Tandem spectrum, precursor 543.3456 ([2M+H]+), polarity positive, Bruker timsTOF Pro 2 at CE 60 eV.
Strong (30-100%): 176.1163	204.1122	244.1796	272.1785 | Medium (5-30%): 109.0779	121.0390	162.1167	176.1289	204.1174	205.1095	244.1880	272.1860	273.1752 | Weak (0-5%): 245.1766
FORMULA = C16H21N3O
GROUPS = amide, pyridine, pyrrolidine
SMILES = O=C(c1ccnc(NC2CCCC2)c1)N1CC2CC1C2
NAME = 4-{2-azabicyclo[2.1.1]hexane-2-carbonyl}-N-cyclopentylpyridin-2-amine
